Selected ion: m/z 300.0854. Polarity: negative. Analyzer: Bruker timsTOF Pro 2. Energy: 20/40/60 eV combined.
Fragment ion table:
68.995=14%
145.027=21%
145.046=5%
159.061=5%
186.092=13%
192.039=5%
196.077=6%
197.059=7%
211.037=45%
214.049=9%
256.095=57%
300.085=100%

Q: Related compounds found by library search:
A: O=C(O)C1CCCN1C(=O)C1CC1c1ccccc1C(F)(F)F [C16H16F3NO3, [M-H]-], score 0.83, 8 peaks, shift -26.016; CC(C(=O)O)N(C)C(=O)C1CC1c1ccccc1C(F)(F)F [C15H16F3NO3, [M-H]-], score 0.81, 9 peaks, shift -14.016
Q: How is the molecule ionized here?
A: [M-H]-
Q: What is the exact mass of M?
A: 301.0926
Q: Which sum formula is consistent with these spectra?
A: C14H14F3NO3
Q: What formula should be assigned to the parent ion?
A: C14H13F3NO3-
Q: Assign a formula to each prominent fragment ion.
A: 256.095 C13H13F3NO-; 145.027 C7H4F3-; 68.995 CF3-
Q: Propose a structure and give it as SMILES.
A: CN(CC(=O)O)C(=O)C1CC1c1ccccc1C(F)(F)F
Q: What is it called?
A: 2-(N-methyl-1-{2-[2-(trifluoromethyl)phenyl]cyclopropyl}formamido)acetic acid
